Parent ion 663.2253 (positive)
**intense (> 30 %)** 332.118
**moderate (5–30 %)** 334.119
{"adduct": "[2M+H]+", "formula": "C15H17N5O2S", "precursor_ion": "C30H35N10O4S2+", "fragments": "332.118 C15H18N5O2S+", "groups": "sulfone; benzene ring", "smiles": "Cc1cc(CNc2ccc3nnc(C)n3n2)ccc1S(C)(=O)=O", "instrument": "Bruker timsTOF Pro 2", "collision_energy": "20/40/60 eV combined"}
